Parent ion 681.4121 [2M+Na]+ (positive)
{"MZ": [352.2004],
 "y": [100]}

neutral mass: 329.2103
formula: C19H27N3O2
fragments: 352.2004 C19H27N3NaO2+
instrument: Bruker timsTOF Pro 2
collision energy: 40 eV
ccs: 273.1
